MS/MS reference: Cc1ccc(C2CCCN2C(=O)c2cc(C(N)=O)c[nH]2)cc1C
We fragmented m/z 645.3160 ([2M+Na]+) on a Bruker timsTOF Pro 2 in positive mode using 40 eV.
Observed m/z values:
334.152 100 C18H21N3NaO2+
159.016 9 C6H4N2NaO2+
Ion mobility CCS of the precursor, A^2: 242.4
